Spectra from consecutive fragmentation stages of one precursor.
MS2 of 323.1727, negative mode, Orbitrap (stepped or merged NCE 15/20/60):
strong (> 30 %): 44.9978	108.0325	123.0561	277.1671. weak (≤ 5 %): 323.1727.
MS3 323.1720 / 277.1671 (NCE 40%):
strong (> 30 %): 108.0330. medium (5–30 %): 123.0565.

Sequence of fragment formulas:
C15H23N4O4-, minus CH2O2 gives C14H21N4O2-
1. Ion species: [M+HCOO]-
2. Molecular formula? C14H22N4O2
3. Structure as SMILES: c1cc(OC)ncc1NC(=O)NCC1CCN(C)CC1
